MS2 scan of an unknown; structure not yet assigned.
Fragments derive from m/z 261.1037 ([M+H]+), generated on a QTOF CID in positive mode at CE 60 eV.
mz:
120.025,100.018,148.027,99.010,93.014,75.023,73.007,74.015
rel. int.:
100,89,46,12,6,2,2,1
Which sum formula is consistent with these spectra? C14H13FN2O2. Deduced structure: N#Cc1cc(C(=O)N2CCOCC23CC3)ccc1F.
